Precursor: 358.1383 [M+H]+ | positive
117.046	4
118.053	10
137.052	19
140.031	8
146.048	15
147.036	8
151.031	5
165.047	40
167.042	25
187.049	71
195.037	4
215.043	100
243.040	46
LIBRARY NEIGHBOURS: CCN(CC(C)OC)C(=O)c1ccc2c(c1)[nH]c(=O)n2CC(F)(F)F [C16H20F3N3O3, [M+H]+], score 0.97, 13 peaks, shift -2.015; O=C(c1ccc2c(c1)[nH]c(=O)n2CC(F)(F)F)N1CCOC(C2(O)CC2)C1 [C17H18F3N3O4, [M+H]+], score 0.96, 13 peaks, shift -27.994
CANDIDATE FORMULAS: C16H18F3N3O3 (+2.8 ppm), C12H17F2N9S (+4.1 ppm), C24H17F2N (-5.3 ppm), C21H18F3NO (-8.5 ppm), C15H26ClF2NO2S (-8.6 ppm); 75 CHNOPSFCl formulas within 10 ppm
FORMULA: C16H18F3N3O3
FRAGMENTS: 243.040 C10H6F3N2O2+; 215.043 C9H6F3N2O+; 195.037 C9H5F2N2O+; 187.049 C8H6F3N2+
GROUPS: amide; benzene ring; imidazole; trifluoromethyl
SMILES: FC(F)(F)Cn1c(=O)[nH]c2cc(C(=O)N(C)CC3CCCO3)ccc21
INSTRUMENT: Bruker timsTOF Pro 2
COLLISION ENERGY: 60 eV
CCS: 182.4
